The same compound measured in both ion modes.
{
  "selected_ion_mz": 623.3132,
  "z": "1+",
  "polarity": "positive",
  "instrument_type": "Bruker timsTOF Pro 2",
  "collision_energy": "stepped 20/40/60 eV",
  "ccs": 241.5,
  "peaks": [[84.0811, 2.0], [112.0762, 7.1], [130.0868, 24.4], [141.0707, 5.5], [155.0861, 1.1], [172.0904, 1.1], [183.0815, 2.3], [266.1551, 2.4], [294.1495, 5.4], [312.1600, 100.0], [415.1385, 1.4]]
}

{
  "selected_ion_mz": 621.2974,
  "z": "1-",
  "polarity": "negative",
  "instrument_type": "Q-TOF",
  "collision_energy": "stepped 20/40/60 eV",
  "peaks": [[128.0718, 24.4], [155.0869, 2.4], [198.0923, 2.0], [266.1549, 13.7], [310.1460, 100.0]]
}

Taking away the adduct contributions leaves 311.1530 from 623.3132 as [2M+H]+; 311.1523 from 621.2974 as [2M-H]-.
Elemental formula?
C19H21NO3
Annotate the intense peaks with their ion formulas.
from the [2M+H]+ precursor, 312.1600 C19H22NO3+; 294.1495 C19H20NO2+; 141.0707 C11H9+; 130.0868 C6H12NO2+; 112.0762 C6H10NO+
Top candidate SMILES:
C1CC(C(=O)O)CN(C(=O)CCc2ccc3ccccc3c2)C1
So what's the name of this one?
1-[3-(naphthalen-2-yl)propanoyl]piperidine-3-carboxylic acid
